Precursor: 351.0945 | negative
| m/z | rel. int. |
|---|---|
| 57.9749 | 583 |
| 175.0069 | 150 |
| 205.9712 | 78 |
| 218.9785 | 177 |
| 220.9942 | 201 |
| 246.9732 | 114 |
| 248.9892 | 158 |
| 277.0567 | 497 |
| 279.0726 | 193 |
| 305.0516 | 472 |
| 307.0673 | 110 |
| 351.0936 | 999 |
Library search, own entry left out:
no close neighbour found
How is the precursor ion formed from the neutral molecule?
[M-H]-
How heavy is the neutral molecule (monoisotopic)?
352.1028
What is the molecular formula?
C15H20N4O2S2
Annotated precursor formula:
C15H19N4O2S2-
Structure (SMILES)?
CCCCN1CNc2c(C(=O)OCC)sc3nc(SC)nc1c23
Which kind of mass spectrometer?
Orbitrap ID-X
CE:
merged NCE 20/30/60
